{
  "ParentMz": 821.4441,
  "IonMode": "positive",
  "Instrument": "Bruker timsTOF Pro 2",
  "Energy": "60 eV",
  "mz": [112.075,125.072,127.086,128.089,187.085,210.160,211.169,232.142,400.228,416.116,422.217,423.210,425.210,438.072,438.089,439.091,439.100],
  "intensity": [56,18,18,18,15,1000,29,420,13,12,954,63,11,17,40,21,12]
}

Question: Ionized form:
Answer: [2M+Na]+
Question: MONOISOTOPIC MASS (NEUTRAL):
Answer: 399.2270
Question: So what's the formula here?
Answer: C21H29N5O3
Question: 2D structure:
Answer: COc1cc(-c2noc(CN3CCN(C(=O)N4CCCCC4)CC3)n2)ccc1C
Question: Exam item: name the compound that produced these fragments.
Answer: 1-{[3-(3-methoxy-4-methylphenyl)-1,2,4-oxadiazol-5-yl]methyl}-4-(piperidine-1-carbonyl)piperazine
